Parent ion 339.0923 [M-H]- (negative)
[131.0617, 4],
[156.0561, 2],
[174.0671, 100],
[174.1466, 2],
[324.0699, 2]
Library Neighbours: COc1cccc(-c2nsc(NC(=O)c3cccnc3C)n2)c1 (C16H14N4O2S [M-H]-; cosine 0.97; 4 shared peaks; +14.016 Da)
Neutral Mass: 340.0994
Formula: C17H16N4O2S
Groups: amide; methoxy; benzene ring; pyridine
Smiles: c1(C)nc(C)ccc1C(=O)Nc1nc(-c2ccc(OC)cc2)ns1
Instrument: Bruker timsTOF Pro 2
Collision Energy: 40 eV
Ccs: 188.2
